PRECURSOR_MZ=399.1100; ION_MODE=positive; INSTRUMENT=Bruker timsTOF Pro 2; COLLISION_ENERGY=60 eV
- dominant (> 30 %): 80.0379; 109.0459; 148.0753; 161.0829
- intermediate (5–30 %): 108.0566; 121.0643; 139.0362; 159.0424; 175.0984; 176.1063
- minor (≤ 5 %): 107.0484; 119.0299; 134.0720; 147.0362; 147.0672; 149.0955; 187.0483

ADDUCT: [M+H]+
NEUTRAL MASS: 398.1024
PRECURSOR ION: C17H18F3N4O2S+
FRAGMENTS: 175.0984 C9H11N4+, 159.0424 C8H6F3+
FORMULA: C17H17F3N4O2S
RDBE: 10
GROUPS: sulfonamide, benzene ring, pyridine, trifluoromethyl
SMILES: CC(C)c1nnc2ccc(NS(=O)(=O)c3ccc(CC(F)(F)F)cc3)cn12
